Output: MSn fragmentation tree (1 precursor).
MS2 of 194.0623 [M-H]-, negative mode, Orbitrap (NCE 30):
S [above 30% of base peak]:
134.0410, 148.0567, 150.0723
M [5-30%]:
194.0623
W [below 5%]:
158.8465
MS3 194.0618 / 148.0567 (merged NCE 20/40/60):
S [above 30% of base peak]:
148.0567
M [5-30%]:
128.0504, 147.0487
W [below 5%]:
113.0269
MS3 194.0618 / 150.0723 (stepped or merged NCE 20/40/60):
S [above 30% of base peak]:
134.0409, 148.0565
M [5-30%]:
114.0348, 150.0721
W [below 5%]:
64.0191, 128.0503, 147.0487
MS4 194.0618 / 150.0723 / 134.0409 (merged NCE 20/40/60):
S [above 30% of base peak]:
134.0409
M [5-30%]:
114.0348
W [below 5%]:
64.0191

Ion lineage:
C10H9FNO2-, minus CH2O2 gives C9H7FN-
C10H9FNO2-, minus CO2 gives C9H9FN-, minus CH4 gives C8H5FN-
Formula: C10H10FNO2
Smiles: c12cc(F)ccc1NCC(C(=O)O)C2
Name: 6-fluoro-1,2,3,4-tetrahydroquinoline-3-carboxylic acid
